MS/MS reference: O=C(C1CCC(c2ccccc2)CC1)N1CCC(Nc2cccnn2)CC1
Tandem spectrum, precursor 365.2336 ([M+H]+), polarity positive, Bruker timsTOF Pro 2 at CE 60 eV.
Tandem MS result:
Peak m/z	norm. int.	annotation
91.055	100	C7H7+
96.056	22	C4H6N3+
117.070	10	C9H9+
84.082	10	C5H10N+
81.071	6	C6H9+
82.066	4	C5H8N+
115.055	3	C9H7+
162.103	3	C9H12N3+
79.055	3	C6H7+
105.070	2	C8H9+
Collision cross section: 195.8
